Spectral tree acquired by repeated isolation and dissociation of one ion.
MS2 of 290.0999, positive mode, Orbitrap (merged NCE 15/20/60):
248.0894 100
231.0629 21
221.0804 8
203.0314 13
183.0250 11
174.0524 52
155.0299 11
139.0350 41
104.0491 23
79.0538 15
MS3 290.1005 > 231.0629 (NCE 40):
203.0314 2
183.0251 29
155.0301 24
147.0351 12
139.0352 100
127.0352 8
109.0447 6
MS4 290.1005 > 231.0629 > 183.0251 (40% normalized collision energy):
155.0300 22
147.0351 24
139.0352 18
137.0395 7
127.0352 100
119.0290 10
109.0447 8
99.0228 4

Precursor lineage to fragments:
C13H15F3NO3+ -(C2H5NO)-> C11H10F3O2+ -(C2H5F)-> C9H5F2O2+
adduct	[M+H]+
formula	C13H14F3NO3
smiles	C(NC(C)=O)(C(=O)OCC)(c1ccccc1)C(F)(F)F
